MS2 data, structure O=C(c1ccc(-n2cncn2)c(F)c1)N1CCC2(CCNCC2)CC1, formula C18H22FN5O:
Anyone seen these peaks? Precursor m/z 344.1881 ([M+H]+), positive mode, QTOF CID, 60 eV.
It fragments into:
163.0316:100 108.0250:72[C6H3FN+] 190.0422:69[C9H5FN3O+] 136.0201:36[C7H3FNO+] 135.0363:8 162.0464:3[C8H5FN3+]
Collision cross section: 219.6
